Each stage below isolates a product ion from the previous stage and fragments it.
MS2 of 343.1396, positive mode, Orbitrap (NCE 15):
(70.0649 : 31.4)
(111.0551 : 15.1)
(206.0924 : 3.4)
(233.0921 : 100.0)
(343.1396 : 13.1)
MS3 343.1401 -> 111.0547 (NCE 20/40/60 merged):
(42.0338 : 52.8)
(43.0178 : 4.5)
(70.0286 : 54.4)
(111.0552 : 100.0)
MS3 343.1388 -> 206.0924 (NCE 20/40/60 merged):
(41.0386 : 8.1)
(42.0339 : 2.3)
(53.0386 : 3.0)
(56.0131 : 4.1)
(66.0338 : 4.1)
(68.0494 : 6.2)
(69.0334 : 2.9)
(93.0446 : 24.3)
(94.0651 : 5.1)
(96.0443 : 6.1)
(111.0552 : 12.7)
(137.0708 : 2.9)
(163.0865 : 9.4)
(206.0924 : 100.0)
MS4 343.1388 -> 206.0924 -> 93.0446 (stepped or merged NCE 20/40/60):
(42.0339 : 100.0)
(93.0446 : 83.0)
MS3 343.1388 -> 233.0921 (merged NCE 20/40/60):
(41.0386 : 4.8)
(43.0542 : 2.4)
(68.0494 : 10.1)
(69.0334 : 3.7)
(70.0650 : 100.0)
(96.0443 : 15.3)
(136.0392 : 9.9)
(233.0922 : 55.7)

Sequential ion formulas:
C17H19N4O4+ -(C12H12N2O3)-> C5H7N2O+
C17H19N4O4+ -(C7H7NO2)-> C10H12N3O2+ -(C5H7NO2)-> C5H5N2+
C17H19N4O4+ -(C5H6N2O)-> C12H13N2O3+
Q: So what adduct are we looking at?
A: [M+H]+
Q: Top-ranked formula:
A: C17H18N4O4
Q: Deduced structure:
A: Cc1nccc(OC2CCN(C(=O)Nc3ccc4c(c3)OCO4)C2)n1
